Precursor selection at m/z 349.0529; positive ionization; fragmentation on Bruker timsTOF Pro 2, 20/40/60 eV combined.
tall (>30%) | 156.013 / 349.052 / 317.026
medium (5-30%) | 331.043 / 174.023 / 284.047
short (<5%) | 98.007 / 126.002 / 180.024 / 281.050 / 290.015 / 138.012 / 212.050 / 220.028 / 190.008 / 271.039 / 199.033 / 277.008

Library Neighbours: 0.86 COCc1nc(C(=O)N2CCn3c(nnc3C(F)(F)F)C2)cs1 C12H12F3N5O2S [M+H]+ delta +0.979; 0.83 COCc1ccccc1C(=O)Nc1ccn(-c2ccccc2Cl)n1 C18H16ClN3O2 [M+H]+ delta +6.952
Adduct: [M+H]+
Neutral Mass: 348.0448
Candidate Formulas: C10H8ClF3N8O (-1.6 ppm), C15H13ClN4O2S (+2.4 ppm), C9H15ClF2N4O4S (-4.1 ppm), C15H10ClFN4O3 (+8.8 ppm); 131 CHNOPSFCl formulas within 10 ppm
Formula: C15H13ClN4O2S
Precursor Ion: C15H14ClN4O2S+
Fragments: 331.043 C15H12ClN4OS+; 317.026 C14H10ClN4OS+; 284.047 C14H10N3O2S+; 156.013 C6H6NO2S+; 98.007 C4H4NS+
Smiles: COCc1nc(C(=O)Nc2cnn(-c3ccccc3Cl)c2)cs1
